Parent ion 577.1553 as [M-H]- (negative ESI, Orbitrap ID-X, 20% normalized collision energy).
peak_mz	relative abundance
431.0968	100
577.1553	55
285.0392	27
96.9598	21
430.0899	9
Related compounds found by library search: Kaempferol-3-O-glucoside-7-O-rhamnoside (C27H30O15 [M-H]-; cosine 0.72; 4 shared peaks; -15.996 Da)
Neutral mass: 578.1636
Formula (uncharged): C27H30O14
Parent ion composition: C27H29O14-
Major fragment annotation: 431.0968 C21H19O10-, 430.0899 C21H18O10-, 285.0392 C15H9O6-
Ontology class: Flavonoid glycosides
Propose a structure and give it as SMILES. CC1OC(Oc2cc(O)c3c(=O)c(OC4OC(C)C(O)C(O)C4O)c(-c4ccc(O)cc4)oc3c2)C(O)C(O)C1O
What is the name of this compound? Kaempferitrin
